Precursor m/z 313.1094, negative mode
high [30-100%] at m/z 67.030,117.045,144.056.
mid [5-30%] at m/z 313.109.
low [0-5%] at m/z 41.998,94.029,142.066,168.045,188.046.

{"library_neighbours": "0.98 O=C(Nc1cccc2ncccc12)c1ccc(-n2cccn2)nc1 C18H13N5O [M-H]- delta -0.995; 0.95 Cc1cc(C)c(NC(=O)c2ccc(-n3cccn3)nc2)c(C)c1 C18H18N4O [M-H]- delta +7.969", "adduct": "[M-H]-", "formula": "C19H14N4O", "rdbe": "15", "smiles": "c1cnn(-c2ccc(C(=O)Nc3ccc4ccccc4c3)cn2)c1", "instrument": "Orbitrap ID-X", "collision_energy": "NCE 45%"}
